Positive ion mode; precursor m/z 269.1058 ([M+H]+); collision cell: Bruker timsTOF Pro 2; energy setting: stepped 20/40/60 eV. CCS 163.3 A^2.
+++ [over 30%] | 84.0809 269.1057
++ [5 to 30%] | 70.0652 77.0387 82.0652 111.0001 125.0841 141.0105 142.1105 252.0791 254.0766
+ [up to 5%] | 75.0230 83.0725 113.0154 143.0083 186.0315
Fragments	252.0791 C13H15ClNO2+; 84.0809 C5H10N+; 70.0652 C4H8N+
Formula	C13H17ClN2O2
Groups	amide, primary amine, benzene ring, pyrrolidine, aryl chloride
Smiles	NCC1CCCN1C(=O)COc1ccccc1Cl
